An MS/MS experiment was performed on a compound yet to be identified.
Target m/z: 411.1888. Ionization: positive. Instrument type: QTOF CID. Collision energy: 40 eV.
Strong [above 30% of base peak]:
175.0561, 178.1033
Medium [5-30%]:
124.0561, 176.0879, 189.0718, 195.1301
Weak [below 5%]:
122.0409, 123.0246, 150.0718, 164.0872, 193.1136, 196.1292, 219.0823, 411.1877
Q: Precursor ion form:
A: [M+H]+
Q: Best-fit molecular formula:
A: C24H24F2N2O2
Q: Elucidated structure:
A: O=C(CCc1ccc(-c2ccccc2F)o1)NCC1CCN(c2ccc(F)cc2)C1
Q: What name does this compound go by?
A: 3-[5-(2-fluorophenyl)furan-2-yl]-N-{[1-(4-fluorophenyl)pyrrolidin-3-yl]methyl}propanamide
